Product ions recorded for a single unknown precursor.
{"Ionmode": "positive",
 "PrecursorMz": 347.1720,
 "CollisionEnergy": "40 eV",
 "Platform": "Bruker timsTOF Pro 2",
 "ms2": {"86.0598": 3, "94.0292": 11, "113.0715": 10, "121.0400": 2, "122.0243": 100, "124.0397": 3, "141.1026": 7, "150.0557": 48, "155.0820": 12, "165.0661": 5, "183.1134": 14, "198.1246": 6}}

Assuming [M+H]+, what neutral mass results? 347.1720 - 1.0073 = 346.1647 Da.
Against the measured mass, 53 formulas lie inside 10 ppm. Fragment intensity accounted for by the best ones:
C10H22N10O2S -0.2 ppm, 99%
C14H23FN4O5 -1.5 ppm, 99%
C17H22N4O4 +1.8 ppm, 99%
C12H23ClN8O2 +4.3 ppm, 99%
Rather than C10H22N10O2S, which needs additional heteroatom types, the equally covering C17H22N4O4 is selected (+1.8 ppm, RDBE 9).
Main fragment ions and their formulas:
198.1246 C9H16N3O2+, loss of C8H7NO2
183.1134 C9H15N2O2+, loss of C8H8N2O2
165.0661 C8H9N2O2+, loss of C9H14N2O2
155.0820 C7H11N2O2+, loss of C10H12N2O2
150.0557 C8H8NO2+, loss of C9H15N3O2
141.1026 C7H13N2O+, loss of C10H10N2O3
122.0243 C6H4NO2+, loss of C11H19N3O2
113.0715 C5H9N2O+, loss of C12H14N2O3
94.0292 C5H4NO+, loss of C12H19N3O3
Candidate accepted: CCOc1ncccc1C(=O)N1CCOC(c2nnc(C(C)C)o2)C1, C17H22N4O4.
